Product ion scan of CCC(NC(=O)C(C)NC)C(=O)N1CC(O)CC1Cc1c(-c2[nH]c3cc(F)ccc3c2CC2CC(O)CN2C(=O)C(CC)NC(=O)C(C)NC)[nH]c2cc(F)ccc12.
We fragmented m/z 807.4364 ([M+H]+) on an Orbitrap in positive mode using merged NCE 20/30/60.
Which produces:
over 30%: m/z 58.0649 [C3H8N+] 86.0598 [C4H8NO+]
5 to 30%: m/z 68.0492 [C4H6N+] 80.0491 [C5H6N+] 100.0753 [C5H10NO+] 143.1177 [C7H15N2O+] 148.0556 [C9H7FN+] 171.1129 [C8H15N2O2+] 235.1247 [C13H16FN2O+] 297.1206 382.1742 [C22H22F2N3O+] 467.2254 [C26H29F2N4O2+] 637.3313 [C34H43F2N6O4+]
up to 5%: m/z 56.0493 [C3H6N+] 82.0648 [C5H8N+] 233.1089 [C13H14FN2O+]
